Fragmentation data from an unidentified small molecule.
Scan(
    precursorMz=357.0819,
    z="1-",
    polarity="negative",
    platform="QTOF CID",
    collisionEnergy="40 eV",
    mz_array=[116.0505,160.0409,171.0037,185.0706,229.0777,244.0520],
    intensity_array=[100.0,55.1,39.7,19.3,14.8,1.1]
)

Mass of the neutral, [M-H]- basis: 357.0819 + 1.0073 = 358.0892 Da
Of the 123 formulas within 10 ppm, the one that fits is C19H16ClFN2O2 (+2.1 ppm, RDBE 12).
MS2 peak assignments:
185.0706 C11H9N2O-, loss of C8H6ClFO
171.0037 C8H5ClFO-, loss of C11H10N2O
160.0409 C9H6NO2-, loss of C10H9ClFN
116.0505 C8H6N-, loss of C11H9ClFNO2
With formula C19H16ClFN2O2, the structure that explains the spectrum is N#CCc1cccc(C(=O)N2CCOC(c3ccc(F)c(Cl)c3)C2)c1.
